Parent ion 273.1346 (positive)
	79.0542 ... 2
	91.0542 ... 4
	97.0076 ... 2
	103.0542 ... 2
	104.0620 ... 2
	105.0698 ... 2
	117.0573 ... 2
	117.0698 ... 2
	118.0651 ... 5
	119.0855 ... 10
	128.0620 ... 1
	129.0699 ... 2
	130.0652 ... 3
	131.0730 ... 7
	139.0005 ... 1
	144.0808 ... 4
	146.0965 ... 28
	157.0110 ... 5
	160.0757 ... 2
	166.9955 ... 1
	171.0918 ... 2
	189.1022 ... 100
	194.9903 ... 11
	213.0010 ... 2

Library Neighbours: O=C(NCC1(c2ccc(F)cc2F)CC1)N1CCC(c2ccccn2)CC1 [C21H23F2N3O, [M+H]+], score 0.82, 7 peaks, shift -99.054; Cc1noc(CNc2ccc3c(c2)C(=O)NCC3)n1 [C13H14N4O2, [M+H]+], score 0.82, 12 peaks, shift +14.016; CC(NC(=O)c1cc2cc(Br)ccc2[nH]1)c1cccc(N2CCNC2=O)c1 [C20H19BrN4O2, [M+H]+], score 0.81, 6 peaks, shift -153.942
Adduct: [M+H]+
Formula: C14H16N4O2
Instrument: Orbitrap ID-X
Collision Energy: NCE 15/20/60 merged
